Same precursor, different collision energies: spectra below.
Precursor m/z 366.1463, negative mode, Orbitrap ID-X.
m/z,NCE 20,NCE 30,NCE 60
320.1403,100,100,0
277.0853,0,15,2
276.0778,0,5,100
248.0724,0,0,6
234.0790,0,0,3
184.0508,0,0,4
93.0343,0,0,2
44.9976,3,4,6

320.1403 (C19H18N3O2-) dominates at low energy and 276.0778 (C16H10N3O2-) at high energy.
Question: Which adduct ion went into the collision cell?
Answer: [M+HCOO]-
Question: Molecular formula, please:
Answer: C19H19N3O2
Question: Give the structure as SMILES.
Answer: CC(C)Oc1ccc(C(=O)Nc2cccc(-c3ccn[nH]3)c2)cc1
